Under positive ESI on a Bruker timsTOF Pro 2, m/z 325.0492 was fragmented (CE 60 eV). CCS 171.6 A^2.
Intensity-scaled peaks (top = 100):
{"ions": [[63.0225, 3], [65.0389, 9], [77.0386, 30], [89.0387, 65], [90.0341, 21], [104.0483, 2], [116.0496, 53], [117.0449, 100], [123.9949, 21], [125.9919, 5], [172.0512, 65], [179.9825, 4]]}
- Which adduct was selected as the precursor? [M+H-NH3]+
- Formula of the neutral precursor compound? C16H12ClN5O2
- Structure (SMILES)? C(N)(=O)c1c(Cl)cccc1NC(=O)c1cnn(-c2ccccc2)n1
- Which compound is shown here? N-(2-carbamoyl-3-chlorophenyl)-2-phenyl-2H-1,2,3-triazole-4-carboxamide
